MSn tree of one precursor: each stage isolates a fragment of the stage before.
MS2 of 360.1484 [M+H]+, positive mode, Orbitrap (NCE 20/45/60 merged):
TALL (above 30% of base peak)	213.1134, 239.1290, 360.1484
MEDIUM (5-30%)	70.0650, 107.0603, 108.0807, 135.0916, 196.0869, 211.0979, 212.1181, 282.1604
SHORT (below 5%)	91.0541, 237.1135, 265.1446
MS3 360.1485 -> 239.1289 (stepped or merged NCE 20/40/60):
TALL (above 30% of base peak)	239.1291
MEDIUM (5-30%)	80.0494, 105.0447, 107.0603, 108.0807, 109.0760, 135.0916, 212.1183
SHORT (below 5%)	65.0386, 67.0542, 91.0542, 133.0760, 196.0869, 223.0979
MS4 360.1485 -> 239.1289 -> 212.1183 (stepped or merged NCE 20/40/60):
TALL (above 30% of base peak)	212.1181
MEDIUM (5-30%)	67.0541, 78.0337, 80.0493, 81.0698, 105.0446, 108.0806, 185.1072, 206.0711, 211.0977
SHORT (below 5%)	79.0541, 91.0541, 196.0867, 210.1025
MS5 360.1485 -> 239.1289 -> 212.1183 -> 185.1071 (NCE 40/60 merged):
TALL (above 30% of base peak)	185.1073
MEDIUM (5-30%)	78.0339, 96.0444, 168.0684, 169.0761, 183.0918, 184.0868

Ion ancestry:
C17H22N5O2S+ -(C3H7NO2S)-> C14H15N4+ -(CHN)-> C13H14N3+ -(CHN)-> C12H13N2+
formula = C17H21N5O2S
smiles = CS(=O)(=O)NC1CC(Nc2nc(-c3cccnc3)nc3c2CCC3)C1
